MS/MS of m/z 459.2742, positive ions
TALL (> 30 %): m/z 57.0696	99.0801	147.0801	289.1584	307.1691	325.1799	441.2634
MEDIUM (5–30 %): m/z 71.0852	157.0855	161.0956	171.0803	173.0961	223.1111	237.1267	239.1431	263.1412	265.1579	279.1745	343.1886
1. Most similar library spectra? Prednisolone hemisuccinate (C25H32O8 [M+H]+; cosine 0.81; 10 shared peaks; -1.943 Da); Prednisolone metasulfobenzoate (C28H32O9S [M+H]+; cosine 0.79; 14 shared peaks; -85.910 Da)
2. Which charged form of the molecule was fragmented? [M+H]+
3. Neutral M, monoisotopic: 458.2668
4. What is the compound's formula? C27H38O6
5. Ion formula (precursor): C27H39O6+
6. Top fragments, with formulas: 441.2634 C27H37O5+, 325.1799 C21H25O3+, 307.1691 C21H23O2+, 289.1584 C21H21O+, 147.0801 C10H11O+, 99.0801 C6H11O+, 71.0852 C5H11+, 57.0696 C4H9+
7. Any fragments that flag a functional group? 57.0696 = butyl cation
8. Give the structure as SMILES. CC(C)(C)CC(=O)OCC(=O)C1(O)CCC2C3CCC4=CC(=O)C=CC4(C)C3C(O)CC21C
9. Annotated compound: prednisolone tebutate
10. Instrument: Orbitrap ID-X
11. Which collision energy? 20% (normalized)
